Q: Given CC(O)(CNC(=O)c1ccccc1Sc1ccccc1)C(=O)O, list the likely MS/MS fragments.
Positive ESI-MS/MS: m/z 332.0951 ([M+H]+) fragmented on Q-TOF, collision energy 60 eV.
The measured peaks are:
      mass     I(rel)        Ion
--------------------------------
   139.055       0.02
   141.070       0.02
   152.062       0.07
   183.027       0.03    C12H7S+
   184.035       1.00    C12H8S+
   213.038       0.14   C13H9OS+
CCS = 172.0
